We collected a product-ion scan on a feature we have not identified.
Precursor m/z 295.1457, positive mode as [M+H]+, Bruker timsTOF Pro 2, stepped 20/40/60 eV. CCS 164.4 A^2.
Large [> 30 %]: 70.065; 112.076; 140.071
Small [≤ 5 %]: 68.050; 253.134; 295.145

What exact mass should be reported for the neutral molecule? 294.1380
The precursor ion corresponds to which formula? C15H20FN2O3+
Product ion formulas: 140.071 C7H10NO2+, 112.076 C6H10NO+, 70.065 C4H8N+
The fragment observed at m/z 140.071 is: C7H10NO2+
Proposed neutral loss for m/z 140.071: C8H10FNO
Key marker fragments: 70.065 = pyrrolinium (proline/pyrrolidine immonium)
What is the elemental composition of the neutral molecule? C15H19FN2O3
rdbe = 7
Functional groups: amide, benzene ring, pyrrolidine, aryl fluoride
SMILES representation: CC(=O)N1CCCC1C(=O)NCCOc1cccc(F)c1
